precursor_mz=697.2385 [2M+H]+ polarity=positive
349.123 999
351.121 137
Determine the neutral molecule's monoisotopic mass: 348.1153. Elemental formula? C17H18ClFN4O. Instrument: Bruker timsTOF Pro 2. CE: 40 eV. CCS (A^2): 257.6.
